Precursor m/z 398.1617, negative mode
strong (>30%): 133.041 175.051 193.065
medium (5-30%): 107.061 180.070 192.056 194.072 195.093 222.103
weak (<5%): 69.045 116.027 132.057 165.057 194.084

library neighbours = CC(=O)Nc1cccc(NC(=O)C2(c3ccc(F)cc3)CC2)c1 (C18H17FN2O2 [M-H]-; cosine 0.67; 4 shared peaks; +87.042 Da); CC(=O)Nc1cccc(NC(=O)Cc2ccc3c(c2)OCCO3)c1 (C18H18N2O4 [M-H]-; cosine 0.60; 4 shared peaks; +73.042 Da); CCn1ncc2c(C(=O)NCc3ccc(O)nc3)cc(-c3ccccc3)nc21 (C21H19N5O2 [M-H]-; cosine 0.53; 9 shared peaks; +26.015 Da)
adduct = [M-H]-
neutral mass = 399.1695
formula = C23H21N5O2
precursor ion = C23H20N5O2-
fragments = 222.103 C14H12N3-, 192.056 C12H6N3-, 175.051 C9H7N2O2-, 133.041 C7H5N2O-, 107.061 C6H7N2-
smiles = CCn1ncc2c(C(=O)Nc3cccc(NC(C)=O)c3)cc(-c3ccccc3)nc21
name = N-(3-acetamidophenyl)-1-ethyl-6-phenyl-1H-pyrazolo[3,4-b]pyridine-4-carboxamide
instrument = Bruker timsTOF Pro 2
collision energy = 60 eV
ccs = 208.9
